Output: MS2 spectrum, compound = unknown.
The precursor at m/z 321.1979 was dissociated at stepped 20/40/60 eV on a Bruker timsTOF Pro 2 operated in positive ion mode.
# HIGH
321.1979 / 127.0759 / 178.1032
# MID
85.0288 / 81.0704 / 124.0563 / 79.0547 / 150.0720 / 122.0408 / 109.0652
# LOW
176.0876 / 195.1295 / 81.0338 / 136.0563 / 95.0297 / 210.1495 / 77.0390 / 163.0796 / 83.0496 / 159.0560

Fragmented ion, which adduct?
[M+H]+
What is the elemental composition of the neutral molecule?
C18H25FN2O2
What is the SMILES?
O=C(CCC1CCCO1)NC1CCN(c2cccc(F)c2)CC1
